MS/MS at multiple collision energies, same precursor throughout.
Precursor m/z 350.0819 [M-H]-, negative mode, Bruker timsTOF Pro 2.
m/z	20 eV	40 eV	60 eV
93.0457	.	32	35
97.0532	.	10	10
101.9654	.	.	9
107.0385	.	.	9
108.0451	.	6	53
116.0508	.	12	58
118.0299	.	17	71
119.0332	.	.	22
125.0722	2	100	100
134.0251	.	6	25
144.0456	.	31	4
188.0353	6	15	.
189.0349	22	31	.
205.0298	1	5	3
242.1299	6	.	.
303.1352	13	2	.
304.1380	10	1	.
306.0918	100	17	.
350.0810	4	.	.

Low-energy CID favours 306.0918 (C14H16N3O3S-), whereas high-energy CID favours 125.0722 (C6H9N2O-).
Question: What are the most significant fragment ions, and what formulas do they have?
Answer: 306.0918 C14H16N3O3S-; 144.0456 C9H6NO-; 134.0251 C7H4NO2-; 125.0722 C6H9N2O-; 118.0299 C7H4NO-; 116.0508 C8H6N-; 108.0451 C6H6NO-; 93.0457 C5H5N2-
Question: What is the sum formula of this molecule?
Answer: C15H17N3O5S
Question: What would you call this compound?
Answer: 1-{[1-(2-methoxyethyl)-1H-pyrazol-4-yl]sulfonyl}-2,3-dihydro-1H-indole-7-carboxylic acid
Question: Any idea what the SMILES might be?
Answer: COCCn1cc(S(=O)(=O)N2CCc3cccc(C(=O)O)c32)cn1
